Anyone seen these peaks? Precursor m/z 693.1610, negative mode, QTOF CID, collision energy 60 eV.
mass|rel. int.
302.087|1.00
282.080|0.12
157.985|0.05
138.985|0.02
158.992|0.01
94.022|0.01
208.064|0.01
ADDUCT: [2M-H]-
FORMULA: C14H18FNO6S
FRAGMENTS: 302.087 C13H17FNO4S-; 157.985 C6H3FO2S-
SMILES: COCCC1COCCN1S(=O)(=O)c1ccc(C(=O)O)c(F)c1
